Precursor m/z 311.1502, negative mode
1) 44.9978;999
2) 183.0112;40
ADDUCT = [M+HCOO]-
NEUTRAL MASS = 266.1518
FORMULA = C15H22O4
NAME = Zedoalactone c
SMILES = CC1=C2CC3C(CCC3(C)O)C(C)(O)CC2OC1=O
MAIN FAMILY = Zingiberaceae
INSTRUMENT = Orbitrap ID-X
COLLISION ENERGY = NCE 60%
